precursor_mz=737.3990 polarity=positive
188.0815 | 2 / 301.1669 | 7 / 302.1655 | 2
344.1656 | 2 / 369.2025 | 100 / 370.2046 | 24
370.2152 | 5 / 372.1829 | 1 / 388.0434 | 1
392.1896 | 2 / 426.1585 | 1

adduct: [2M+H]+
formula: C19H24N6O2
smiles: CN(C)c1nc2cc(C(=O)NC3CC(Cn4ccnc4)CC3O)ccc2[nH]1
instrument: Bruker timsTOF Pro 2
collision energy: 40 eV
ccs: 264.7
